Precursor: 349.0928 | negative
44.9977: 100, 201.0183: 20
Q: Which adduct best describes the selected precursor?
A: [M+HCOO]-
Q: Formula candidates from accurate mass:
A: C16H16O6 (-0.3 ppm), C11H23Cl2FN2S (+1.0 ppm), C12H13ClN8 (-1.9 ppm), C10H17N4O5P (+3.1 ppm), C9H22ClFN4S2 (-4.1 ppm); 30 CHNOPSFCl formulas within 5 ppm
Q: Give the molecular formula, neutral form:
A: C16H16O6
Q: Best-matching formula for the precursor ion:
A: C17H17O8-
Q: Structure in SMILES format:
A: C(O)(COc1c2ccoc2cc2oc(=O)ccc12)C(C)(C)O
Q: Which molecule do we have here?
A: Oxypeucedanin
Q: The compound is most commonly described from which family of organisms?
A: Apiaceae
Q: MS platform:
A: Orbitrap ID-X
Q: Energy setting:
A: NCE 20%
